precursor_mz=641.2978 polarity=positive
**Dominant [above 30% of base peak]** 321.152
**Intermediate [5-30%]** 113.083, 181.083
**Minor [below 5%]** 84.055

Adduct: [2M+H]+
Formula: C16H18F2N4O
Precursor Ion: C32H37F4N8O2+
Groups: amide; benzene ring; aryl fluoride
Smiles: Cn1cnnc1CNC(=O)C1(c2ccc(F)cc2F)CCCC1
Instrument: Bruker timsTOF Pro 2
Collision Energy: 40 eV
Ccs: 236.3
